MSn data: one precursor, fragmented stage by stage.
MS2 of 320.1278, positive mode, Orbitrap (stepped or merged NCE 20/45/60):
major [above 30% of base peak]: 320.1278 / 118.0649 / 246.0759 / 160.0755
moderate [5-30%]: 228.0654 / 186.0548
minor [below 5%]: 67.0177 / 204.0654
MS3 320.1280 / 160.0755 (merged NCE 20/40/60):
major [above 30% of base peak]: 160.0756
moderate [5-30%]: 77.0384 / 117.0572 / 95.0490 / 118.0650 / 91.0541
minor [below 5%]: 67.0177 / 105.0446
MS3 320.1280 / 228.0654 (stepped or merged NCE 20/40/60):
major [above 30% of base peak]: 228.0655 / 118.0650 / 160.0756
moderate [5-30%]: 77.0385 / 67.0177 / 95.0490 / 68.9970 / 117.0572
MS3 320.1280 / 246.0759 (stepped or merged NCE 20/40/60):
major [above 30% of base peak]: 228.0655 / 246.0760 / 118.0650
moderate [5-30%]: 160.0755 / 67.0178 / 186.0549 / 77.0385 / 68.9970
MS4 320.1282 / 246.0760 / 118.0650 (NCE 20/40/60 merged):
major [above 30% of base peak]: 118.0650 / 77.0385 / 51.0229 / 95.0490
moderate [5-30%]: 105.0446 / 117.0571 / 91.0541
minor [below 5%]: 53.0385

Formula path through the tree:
C20H18NO3+, minus C10H8O2 gives C10H10NO+
C20H18NO3+, minus C7H8 gives C13H10NO3+
ADDUCT	[M+H]+
FORMULA	C20H17NO3
SMILES	CC(=O)c1c(O)cc(=O)n(-c2ccccc2)c1-c1ccc(C)cc1
NAME	5-acetyl-4-hydroxy-6-(4-methylphenyl)-1-phenyl-2(1H)-pyridinone
